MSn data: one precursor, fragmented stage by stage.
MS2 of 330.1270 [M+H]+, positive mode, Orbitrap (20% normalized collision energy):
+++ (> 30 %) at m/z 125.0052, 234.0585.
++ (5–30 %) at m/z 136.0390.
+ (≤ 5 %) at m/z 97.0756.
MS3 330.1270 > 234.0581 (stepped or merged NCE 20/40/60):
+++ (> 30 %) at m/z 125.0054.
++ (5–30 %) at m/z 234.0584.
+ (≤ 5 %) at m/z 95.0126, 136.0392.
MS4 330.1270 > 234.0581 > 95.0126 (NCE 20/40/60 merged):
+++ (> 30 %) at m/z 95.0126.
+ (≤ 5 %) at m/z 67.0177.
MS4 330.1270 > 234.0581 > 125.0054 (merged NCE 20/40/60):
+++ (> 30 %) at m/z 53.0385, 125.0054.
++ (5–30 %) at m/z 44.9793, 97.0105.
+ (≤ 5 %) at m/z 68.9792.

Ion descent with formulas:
C17H20N3O2S+ -(C5H8N2)-> C12H12NO2S+ -(C6H7NO)-> C6H5OS+
FORMULA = C17H19N3O2S
SMILES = Cc1csc(C(=O)NCC(c2ccco2)n2nc(C)cc2C)c1
